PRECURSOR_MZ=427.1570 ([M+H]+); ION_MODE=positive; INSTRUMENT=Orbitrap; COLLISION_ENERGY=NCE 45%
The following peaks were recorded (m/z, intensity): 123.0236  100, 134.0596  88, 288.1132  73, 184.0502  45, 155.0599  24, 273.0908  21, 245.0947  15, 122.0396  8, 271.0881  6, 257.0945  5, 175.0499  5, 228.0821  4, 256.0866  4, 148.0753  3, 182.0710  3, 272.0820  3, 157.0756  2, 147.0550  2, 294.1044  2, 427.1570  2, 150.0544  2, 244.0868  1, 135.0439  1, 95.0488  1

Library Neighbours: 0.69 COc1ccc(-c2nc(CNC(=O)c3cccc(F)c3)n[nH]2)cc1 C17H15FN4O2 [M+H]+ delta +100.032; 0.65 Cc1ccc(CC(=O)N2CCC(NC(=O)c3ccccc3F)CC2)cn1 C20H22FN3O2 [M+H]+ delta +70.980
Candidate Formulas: C16H22N6O8 (-0.4 ppm), C25H19FN4O2 (+1.2 ppm), C17H28F6OS2 (+2.7 ppm), C19H21F3N4O4 (-4.1 ppm); 108 CHNOPSFCl formulas within 5 ppm
Formula: C25H19FN4O2
Fragments: 288.1132 C18H14N3O+, 184.0502 C10H6N3O+, 155.0599 C10H7N2+, 134.0596 C8H8NO+, 123.0236 C7H4FO+
Smiles: COc1ccc(C2=NN(C(=O)c3ccccc3F)C(c3ccc4nccnc4c3)C2)cc1
